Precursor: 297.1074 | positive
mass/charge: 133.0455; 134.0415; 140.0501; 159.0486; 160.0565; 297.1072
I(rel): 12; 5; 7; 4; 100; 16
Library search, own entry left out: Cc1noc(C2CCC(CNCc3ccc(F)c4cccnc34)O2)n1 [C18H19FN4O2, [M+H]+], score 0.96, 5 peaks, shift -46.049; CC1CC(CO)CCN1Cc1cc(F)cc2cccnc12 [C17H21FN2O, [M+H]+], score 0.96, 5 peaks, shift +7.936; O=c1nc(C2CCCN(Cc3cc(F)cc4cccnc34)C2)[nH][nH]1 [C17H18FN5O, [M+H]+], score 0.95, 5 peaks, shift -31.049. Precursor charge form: [M+H]+. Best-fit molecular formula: C14H17FN2O2S. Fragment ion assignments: 160.0565 C10H7FN+. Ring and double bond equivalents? 7. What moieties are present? sulfonamide; benzene ring; pyridine; aryl fluoride. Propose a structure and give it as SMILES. CCCS(=O)(=O)N(C)Cc1cc(F)cc2cccnc12. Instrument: Bruker timsTOF Pro 2. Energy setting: 20/40/60 eV combined. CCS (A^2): 160.9.
